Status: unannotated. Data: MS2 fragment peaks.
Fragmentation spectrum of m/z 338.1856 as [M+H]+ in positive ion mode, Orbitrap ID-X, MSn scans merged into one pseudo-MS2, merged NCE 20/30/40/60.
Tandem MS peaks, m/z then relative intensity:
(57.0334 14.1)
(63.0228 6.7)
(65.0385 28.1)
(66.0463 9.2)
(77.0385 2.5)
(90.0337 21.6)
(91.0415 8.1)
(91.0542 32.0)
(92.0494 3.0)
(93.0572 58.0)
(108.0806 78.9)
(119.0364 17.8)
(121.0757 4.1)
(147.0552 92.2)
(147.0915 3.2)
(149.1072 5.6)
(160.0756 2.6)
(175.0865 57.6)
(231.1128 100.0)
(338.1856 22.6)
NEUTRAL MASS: 337.1790
FRAGMENTS: 231.1128 C13H15N2O2+, 175.0865 C10H11N2O+, 147.0552 C8H7N2O+, 119.0364 C7H5NO+, 108.0806 C7H10N+, 93.0572 C6H7N+, 91.0542 C7H7+, 90.0337 C6H4N+
DIAGNOSTIC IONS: 91.0542 = benzyl/tropylium
FORMULA: C20H23N3O2
RDBE: 11
SMILES: c1ccc(NC(=O)Nc2ccc3c(c2)N(C(=O)CC)CCC3)cc1C
